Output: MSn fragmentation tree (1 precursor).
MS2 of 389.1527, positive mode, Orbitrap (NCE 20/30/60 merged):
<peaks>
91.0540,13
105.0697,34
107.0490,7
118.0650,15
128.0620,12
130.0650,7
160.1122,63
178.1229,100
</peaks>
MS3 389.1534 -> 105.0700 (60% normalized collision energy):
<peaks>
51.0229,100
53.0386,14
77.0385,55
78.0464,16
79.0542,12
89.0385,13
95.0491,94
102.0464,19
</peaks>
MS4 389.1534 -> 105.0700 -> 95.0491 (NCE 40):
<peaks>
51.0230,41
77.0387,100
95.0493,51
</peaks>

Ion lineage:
C20H25N2O4S+ -(C12H16N2O4S)-> C8H9+
Adduct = [M+H]+
Formula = C20H24N2O4S
Smiles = CC1CN(C(=O)NCc2ccc(S(C)(=O)=O)cc2)CC(c2ccccc2)O1
